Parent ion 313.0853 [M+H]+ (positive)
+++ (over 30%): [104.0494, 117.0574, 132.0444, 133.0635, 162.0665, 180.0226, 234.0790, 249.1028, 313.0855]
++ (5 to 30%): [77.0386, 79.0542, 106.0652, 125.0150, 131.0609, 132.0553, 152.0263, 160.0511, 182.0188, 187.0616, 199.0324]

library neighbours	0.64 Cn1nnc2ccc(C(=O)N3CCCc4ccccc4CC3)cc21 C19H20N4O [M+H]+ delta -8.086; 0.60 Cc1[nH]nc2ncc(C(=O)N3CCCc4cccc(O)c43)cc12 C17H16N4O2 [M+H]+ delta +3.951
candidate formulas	C8H15Cl2FN8 (-0.2 ppm), C16H13ClN4O (+0.8 ppm), C10H17FN2O6S (-3.6 ppm), C10H18Cl2N4O3 (+7.8 ppm); 72 CHNOPSFCl formulas within 10 ppm
formula	C16H13ClN4O
smiles	C1c2c(Cl)cccc2CN1C(=O)c1ccc2c(c1)nnn2C
name	5-(4-chloro-2,3-dihydro-1H-isoindole-2-carbonyl)-1-methyl-1H-1,2,3-benzotriazole
instrument	Bruker timsTOF Pro 2
collision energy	40 eV
ccs	177.4
